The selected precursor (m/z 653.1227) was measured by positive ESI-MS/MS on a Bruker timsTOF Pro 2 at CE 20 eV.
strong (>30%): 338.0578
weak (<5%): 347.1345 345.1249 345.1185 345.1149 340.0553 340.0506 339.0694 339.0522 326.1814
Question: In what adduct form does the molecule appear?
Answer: [2M+Na]+
Question: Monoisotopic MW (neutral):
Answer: 315.0678
Question: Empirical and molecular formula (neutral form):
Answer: C15H13N3O3S
Question: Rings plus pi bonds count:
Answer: 11
